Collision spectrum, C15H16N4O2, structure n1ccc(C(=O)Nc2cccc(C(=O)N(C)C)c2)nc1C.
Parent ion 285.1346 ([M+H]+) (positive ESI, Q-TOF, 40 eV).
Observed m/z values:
93.0454 (100, C5H5N2+), 146.0246 (28, C8H4NO2+), 200.0590 (25), 240.0771 (22, C13H10N3O2+), 171.0564 (14, C10H7N2O+), 72.0448 (13, C3H6NO+), 267.1249 (12, C15H15N4O+), 191.0818 (10, C10H11N2O2+), 148.0764 (8, C9H10NO+), 212.0813 (7, C12H10N3O+), 120.0816 (7, C8H10N+), 184.0875 (7, C11H10N3+), 66.0342 (6), 143.0612 (5, C9H7N2+), 103.0186 (5, C7H3O+)
CCS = 172.2
